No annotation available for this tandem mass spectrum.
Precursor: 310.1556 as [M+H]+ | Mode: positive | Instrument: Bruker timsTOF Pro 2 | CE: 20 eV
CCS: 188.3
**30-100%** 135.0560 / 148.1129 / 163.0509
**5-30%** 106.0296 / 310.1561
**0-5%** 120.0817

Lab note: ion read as [M+H]+, so M = 310.1556 - 1.0073 = 309.1483 Da.
The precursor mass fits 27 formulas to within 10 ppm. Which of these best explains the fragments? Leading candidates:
C15H20FN3O3 -1.8 ppm, 100%
C18H19N3O2 +1.9 ppm, 100%
C13H20ClN7 +4.7 ppm, 100%
C11H16FN9O +6.9 ppm, 100%
The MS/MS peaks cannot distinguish C18H19N3O2 from C13H20ClN7. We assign C18H19N3O2 (+1.9 ppm error, RDBE 11).
Explained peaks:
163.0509 C8H7N2O2+, loss of C10H13N
148.1129 C10H14N+, loss of C8H6N2O2
135.0560 C7H7N2O+, loss of C11H13NO
120.0817 C8H10N+, loss of C10H10N2O2
106.0296 C6H4NO+, loss of C12H16N2O
Fragment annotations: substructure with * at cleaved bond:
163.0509 *C(=O)CNC(=O)c1cccnc1
148.1129 *N1CCCc2ccc(C)cc21
135.0560 *CNC(=O)c1cccnc1
106.0296 *C(=O)c1cccnc1
Answer: N-[2-(7-methyl-1,2,3,4-tetrahydroquinolin-1-yl)-2-oxoethyl]pyridine-3-carboxamide; C18H19N3O2; Cc1ccc2c(c1)N(C(=O)CNC(=O)c1cccnc1)CCC2
